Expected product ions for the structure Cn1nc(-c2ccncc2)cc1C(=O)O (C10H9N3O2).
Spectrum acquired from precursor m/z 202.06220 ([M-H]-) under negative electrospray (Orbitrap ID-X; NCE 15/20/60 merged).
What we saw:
+++ >30%: 54.03444 158.07211
++ 5-30%: 103.02983 202.06219
+ <5%: 52.01879
